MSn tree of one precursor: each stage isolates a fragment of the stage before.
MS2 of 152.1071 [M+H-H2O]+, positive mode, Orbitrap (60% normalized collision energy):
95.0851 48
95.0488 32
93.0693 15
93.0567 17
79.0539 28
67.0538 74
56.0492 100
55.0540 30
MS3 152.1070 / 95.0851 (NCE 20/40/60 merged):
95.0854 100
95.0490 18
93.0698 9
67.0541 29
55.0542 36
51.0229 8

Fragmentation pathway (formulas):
C9H14NO+, minus C2H3NO gives C7H11+
FORMULA	C9H15NO2
SMILES	C12CCCC(CNC1)C2C(=O)O
